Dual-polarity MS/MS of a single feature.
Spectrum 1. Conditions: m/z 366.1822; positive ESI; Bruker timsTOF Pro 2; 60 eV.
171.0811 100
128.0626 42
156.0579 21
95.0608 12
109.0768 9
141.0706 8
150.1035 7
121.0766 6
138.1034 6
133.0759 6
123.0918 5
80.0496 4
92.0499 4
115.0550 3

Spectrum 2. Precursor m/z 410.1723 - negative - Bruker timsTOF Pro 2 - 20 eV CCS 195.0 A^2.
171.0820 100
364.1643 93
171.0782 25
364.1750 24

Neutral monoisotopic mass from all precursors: 365.1749 from 366.1822 as [M+H]+; 365.1741 from 410.1723 as [M+HCOO]-.
FORMULA	C21H23N3O3
FRAGMENTS	from the [M+HCOO]- precursor, 364.1643 C21H22N3O3-; 171.0820 C12H11O-
SMILES	c1(OC)ccc2cccc(CC(=O)NC3CCOC3c3cnn(C)c3)c2c1
